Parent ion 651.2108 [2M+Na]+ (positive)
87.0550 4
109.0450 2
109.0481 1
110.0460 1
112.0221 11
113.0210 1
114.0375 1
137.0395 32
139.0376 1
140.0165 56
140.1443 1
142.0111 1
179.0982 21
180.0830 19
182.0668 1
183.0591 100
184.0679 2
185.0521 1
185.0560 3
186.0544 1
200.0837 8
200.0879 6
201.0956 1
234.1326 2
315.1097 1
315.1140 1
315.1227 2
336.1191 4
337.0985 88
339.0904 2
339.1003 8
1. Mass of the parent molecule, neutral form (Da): 314.1100
2. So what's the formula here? C14H19FN2O3S
3. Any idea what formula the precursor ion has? C28H38F2N4NaO6S2+
4. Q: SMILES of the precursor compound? Cc1ccc(F)c(C(=O)N2CCCC(CS(N)(=O)=O)C2)c1
5. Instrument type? Bruker timsTOF Pro 2
6. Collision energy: 60 eV
7. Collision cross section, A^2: 241.5
